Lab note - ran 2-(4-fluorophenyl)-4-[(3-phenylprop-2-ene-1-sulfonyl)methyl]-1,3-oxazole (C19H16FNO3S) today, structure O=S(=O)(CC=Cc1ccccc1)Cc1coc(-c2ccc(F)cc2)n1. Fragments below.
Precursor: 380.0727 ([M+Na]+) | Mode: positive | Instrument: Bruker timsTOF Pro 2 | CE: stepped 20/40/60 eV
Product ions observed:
{"mz_array": [91.055,115.055,117.070,199.041,380.071], "intensity_array": [0.10,0.47,1.00,0.11,0.69]}
